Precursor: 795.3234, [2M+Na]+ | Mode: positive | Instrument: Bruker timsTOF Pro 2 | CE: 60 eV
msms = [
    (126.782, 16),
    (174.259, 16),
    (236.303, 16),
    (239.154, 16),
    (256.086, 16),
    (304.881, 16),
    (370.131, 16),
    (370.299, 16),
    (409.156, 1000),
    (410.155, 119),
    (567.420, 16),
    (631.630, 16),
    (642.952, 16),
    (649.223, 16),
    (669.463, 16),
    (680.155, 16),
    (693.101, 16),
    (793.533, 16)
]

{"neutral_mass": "386.1664", "formula": "C21H26N2O3S", "precursor_ion": "C42H52N4NaO6S2+", "rdbe": "10"}
